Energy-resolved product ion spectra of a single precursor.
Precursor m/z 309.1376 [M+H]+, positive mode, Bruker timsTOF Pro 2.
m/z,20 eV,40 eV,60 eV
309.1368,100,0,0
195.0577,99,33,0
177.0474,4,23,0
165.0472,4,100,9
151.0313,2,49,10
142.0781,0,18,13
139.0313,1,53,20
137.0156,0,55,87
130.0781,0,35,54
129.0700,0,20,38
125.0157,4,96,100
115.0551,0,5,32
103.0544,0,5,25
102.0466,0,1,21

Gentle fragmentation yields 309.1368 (C16H22ClN2O2+) as the main ion, while stronger fragmentation makes 125.0157 (C7H6Cl+) the main ion.
1. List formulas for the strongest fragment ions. 195.0577 C11H12ClO+, 177.0474 C11H10Cl+, 165.0472 C10H10Cl+, 151.0313 C9H8Cl+, 142.0781 C11H10+, 139.0313 C8H8Cl+, 137.0156 C8H6Cl+, 130.0781 C10H10+
2. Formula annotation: C16H21ClN2O2
3. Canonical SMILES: NC1CCN(C(=O)C2(c3ccc(Cl)cc3)CCOCC2)C1
